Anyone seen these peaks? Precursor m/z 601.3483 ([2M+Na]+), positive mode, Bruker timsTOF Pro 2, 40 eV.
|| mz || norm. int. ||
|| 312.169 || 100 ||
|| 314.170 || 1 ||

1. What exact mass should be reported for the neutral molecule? 289.1790
2. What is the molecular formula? C16H23N3O2
3. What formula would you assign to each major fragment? 312.169 C16H23N3NaO2+
